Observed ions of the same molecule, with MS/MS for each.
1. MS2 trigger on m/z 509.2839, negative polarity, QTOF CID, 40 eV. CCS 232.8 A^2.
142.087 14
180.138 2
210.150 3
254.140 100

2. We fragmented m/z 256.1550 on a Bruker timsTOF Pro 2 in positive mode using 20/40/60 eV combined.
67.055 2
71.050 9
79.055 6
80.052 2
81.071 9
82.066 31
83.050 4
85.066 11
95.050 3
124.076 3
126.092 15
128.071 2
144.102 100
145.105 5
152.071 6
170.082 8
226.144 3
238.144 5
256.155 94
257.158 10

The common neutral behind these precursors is 255.1456 from 509.2839 as [2M-H]-; 255.1477 from 256.1550 as [M+H]+.
Assigned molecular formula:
C13H21NO4
Determine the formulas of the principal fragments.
from the [2M-H]- precursor, 254.140 C13H20NO4-, 142.087 C7H12NO2-
Compound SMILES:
O=C(O)CC1CCN(C(=O)CC2CCCO2)CC1
